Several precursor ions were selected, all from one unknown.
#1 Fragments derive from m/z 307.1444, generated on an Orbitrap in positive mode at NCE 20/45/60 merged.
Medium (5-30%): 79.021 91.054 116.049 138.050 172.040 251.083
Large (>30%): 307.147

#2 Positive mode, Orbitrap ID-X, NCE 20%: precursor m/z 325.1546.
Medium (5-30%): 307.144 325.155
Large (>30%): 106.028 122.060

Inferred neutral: 324.1477 from 307.1444 as [M+H-H2O]+, 324.1473 from 325.1546 as [M+H]+
1. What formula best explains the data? C19H20N2O3
2. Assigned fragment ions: from the [M+H]+ precursor, 307.144 C19H19N2O2+; 122.060 C7H8NO+; 106.028 C6H4NO+
3. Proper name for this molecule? 1-butyl-3-hydroxy-3-[2-oxo-2-(pyridin-3-yl)ethyl]-1,3-dihydro-2H-indol-2-one
4. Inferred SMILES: CCCCN1C(=O)C(O)(CC(=O)c2cccnc2)c2ccccc21
